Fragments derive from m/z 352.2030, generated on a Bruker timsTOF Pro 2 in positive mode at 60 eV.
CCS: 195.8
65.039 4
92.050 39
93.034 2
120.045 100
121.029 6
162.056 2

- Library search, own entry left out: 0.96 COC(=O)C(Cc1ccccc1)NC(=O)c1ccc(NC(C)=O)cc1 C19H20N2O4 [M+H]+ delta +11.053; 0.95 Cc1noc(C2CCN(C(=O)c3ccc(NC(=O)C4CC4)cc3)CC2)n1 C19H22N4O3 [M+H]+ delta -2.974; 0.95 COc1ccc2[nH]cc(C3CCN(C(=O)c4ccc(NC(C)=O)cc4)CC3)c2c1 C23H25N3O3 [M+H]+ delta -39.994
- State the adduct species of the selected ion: [M+H]+
- Which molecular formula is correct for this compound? C21H25N3O2
- Proposed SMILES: CC(=O)Nc1ccc(C(=O)N2CCN(c3cccc(C)c3C)CC2)cc1
